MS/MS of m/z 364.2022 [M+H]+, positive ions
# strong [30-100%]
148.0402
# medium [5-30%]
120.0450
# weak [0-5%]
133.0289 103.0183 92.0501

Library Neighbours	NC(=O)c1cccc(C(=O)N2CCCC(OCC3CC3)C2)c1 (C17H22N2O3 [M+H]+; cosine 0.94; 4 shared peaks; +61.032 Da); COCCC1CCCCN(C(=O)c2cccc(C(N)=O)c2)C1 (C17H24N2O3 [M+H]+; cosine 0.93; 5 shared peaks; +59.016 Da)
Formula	C22H25N3O2
Rdbe	12
Groups	amide; aniline nitrogen; benzene ring; piperidine
Name	3-{4-[(2,3-dihydro-1H-indol-1-yl)methyl]piperidine-1-carbonyl}benzamide
Smiles	NC(=O)c1cccc(C(=O)N2CCC(CN3CCc4ccccc43)CC2)c1
Instrument	Bruker timsTOF Pro 2
Collision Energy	40 eV
Ccs	183.5
